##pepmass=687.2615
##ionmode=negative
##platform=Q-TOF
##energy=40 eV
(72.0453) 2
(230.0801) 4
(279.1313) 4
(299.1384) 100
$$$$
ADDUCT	[2M-H]-
FORMULA	C16H19F3N2O3
FRAGMENTS	279.1313 C15H17F2N2O-
SMILES	c1cc(CN2CCN(C(=O)C(C)C(=O)O)CC2)ccc1C(F)(F)F
